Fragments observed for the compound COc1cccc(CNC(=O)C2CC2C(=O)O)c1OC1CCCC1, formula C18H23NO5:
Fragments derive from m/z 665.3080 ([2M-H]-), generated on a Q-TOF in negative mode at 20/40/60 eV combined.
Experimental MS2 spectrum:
m/z 84.046 <31>[C4H6NO-] 128.035 <77>[C5H6NO3-] 196.098 <79> 220.098 <48>[C12H14NO3-] 264.088 <97>[C13H14NO5-] 332.151 <999>[C18H22NO5-]
CCS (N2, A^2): 251.0
